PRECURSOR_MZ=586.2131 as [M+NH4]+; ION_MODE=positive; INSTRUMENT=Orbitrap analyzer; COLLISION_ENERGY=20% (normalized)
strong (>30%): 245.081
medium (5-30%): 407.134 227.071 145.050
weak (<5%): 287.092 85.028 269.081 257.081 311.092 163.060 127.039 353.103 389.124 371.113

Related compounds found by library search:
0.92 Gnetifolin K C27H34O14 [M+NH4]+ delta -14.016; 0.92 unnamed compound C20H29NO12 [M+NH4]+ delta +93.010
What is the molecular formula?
C26H32O14
Q: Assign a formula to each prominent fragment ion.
407.134 C20H23O9+; 245.081 C14H13O4+; 227.071 C14H11O3+
Compound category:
Stilbenes / Stilbene glycosides
Pathway/superclass/class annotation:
Shikimates and Phenylpropanoids > Stilbenoids
Annotated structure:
OCC1OC(Oc2cc(O)cc(C=Cc3ccc(OC4OC(CO)C(O)C(O)C4O)cc3O)c2)C(O)C(O)C1O
Putative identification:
Mulberroside A
Which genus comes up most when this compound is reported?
Morus
